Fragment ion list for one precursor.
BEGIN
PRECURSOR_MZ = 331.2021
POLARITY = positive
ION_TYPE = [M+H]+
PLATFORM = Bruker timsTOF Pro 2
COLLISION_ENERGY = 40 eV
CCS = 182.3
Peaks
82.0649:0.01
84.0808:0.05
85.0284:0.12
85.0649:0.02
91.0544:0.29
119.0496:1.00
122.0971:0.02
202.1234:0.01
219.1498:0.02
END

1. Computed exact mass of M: 330.1943
2. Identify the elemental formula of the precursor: C19H27N2O3+
3. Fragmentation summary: 119.0496 C8H7O+; 91.0544 C7H7+; 85.0284 C4H5O2+; 84.0808 C5H10N+
4. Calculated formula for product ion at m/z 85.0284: C4H5O2+
5. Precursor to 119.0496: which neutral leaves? C11H20N2O2
6. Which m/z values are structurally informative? 84.0808 = tetrahydropyridinium (piperidine type)
7. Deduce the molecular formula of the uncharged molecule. C19H26N2O3
8. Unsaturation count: 8
9. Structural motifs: amide; benzene ring; piperidine
10. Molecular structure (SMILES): CCOC1CC1C(=O)N1CCC(NC(=O)c2ccccc2C)CC1
